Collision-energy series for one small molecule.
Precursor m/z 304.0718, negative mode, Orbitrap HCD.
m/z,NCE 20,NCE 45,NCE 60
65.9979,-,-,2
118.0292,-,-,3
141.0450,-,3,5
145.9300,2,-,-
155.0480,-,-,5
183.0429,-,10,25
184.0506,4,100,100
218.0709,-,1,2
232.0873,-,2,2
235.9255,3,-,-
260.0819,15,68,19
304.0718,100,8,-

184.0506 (C10H6N3O-) becomes the base peak at high energy, while 304.0718 (C17H10N3O3-) holds that role at low energy.
{"adduct": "[M-H]-", "fragments": "260.0819 C16H10N3O-; 184.0506 C10H6N3O-; 183.0429 C10H5N3O-", "formula": "C17H11N3O3", "smiles": "O=C(O)c1cccc(Nc2ncnc3c2oc2ccccc23)c1"}
